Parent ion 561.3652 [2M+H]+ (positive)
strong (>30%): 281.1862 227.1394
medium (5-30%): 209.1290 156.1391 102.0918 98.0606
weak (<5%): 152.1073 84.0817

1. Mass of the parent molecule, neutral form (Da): 280.1787
2. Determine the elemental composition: C15H24N2O3
3. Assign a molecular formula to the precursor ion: C30H49N4O6+
4. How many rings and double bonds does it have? 5
5. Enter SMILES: O=C1CCCC(C(=O)N2CCC(OCC3CC3)CC2)N1
6. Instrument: Bruker timsTOF Pro 2
7. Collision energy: 40 eV
8. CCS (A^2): 230.4
